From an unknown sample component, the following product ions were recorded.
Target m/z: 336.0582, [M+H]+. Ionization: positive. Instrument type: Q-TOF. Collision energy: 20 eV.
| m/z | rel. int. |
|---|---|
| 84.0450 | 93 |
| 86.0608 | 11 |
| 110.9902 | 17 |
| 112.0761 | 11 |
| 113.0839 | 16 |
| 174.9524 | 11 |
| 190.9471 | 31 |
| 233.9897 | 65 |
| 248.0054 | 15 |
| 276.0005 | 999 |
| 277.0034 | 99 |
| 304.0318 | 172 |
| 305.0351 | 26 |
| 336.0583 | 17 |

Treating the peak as [M+H]+ leaves a neutral of 336.0582 - 1.0073 = 335.0509 Da.
Mass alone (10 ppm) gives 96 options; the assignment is C12H17NO6S2, error +3.6 ppm, RDBE 5.
Subformula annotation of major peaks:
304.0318 C11H14NO5S2+, loss of methanol (CH4O)
276.0005 C9H10NO5S2+, loss of C3H8O
233.9897 C7H8NO4S2+, loss of C5H10O2
190.9471 C5H3O4S2+, loss of C7H15NO2
84.0450 C4H6NO+, loss of C8H12O5S2
Fragment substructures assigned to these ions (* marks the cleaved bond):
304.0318 *CCC1COCCN1S(=O)(=O)c1cc(C(=O)O)cs1
276.0005 *C1COCCN1S(=O)(=O)c1cc(C(=O)O)cs1
233.9897 *CCN(*)S(=O)(=O)c1cc(C(=O)O)cs1
190.9471 *S(=O)(=O)c1cc(C(=O)O)cs1
It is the C12H17NO6S2 compound drawn as COCCC1COCCN1S(=O)(=O)c1cc(C(=O)O)cs1.
